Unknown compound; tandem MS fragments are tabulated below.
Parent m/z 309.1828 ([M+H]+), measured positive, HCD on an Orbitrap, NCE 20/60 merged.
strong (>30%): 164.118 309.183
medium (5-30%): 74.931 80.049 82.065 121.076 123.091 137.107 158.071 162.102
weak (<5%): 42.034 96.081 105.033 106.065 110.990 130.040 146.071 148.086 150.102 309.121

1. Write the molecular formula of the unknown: C17H20N6
2. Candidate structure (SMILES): Cc1nc(C)c(C)c(N2CCN(c3cnccc3C#N)CC2)n1
3. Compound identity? 3-[4-(2,5,6-trimethylpyrimidin-4-yl)piperazin-1-yl]pyridine-4-carbonitrile
